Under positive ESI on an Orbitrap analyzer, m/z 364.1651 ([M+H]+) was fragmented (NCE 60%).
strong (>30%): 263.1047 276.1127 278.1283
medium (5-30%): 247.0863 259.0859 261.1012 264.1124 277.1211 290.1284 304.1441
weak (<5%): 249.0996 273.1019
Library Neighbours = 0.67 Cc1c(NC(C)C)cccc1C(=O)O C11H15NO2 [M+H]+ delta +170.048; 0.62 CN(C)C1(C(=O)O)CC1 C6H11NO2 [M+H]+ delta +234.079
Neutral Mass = 363.1583
Formula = C21H21N3O3
Rdbe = 13
Name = Ozenoxacin
Smiles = c1(C)cc(-c2ccc3c(=O)c(C(=O)O)cn(C4CC4)c3c2C)cnc1NC
